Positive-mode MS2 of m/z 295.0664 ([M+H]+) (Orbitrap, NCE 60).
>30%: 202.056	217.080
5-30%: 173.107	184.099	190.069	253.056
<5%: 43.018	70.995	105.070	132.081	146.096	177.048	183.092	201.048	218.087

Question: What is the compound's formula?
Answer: C14H15ClN2OS
Question: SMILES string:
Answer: ClCc1csc(N(C(C)=O)c2ccc(C)c(C)c2)n1
Question: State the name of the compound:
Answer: N-[4-(chloromethyl)-1,3-thiazol-2-yl]-N-(3,4-dimethylphenyl)acetamide
